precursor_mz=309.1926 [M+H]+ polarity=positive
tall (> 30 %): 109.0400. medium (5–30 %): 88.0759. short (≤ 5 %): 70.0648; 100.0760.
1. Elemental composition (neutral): C15H24N4O3
2. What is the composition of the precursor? C15H25N4O3+
3. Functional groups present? amide; morpholine; pyrazole
4. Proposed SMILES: Cc1cc(C(=O)NCC(=O)N2CCOCC2)nn1C(C)(C)C
5. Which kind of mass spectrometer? Bruker timsTOF Pro 2
6. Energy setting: 60 eV
7. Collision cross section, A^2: 180.9
